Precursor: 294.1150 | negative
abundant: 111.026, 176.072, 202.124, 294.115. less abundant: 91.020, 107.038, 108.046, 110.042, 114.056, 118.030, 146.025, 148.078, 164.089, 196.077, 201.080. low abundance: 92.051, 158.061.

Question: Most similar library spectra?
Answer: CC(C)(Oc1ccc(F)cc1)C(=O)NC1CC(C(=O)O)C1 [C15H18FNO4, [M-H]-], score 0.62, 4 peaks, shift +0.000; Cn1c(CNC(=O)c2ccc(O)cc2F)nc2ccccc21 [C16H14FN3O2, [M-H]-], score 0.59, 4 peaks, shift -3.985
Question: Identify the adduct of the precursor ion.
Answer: [M-H]-
Question: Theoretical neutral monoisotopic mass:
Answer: 295.1220
Question: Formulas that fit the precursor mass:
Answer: C15H18FNO4 (+1.0 ppm), C16H14FN5 (-3.5 ppm), C10H19ClFN5O2 (+3.9 ppm); 27 CHNOPSFCl formulas within 10 ppm
Question: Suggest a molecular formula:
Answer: C15H18FNO4
Question: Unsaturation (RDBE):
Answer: 7
Question: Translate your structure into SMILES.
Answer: CCC(Oc1ccccc1F)C(=O)N1CCC(C(=O)O)C1
Question: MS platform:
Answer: Bruker timsTOF Pro 2
Question: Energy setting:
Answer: stepped 20/40/60 eV
Question: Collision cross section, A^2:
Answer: 169.6
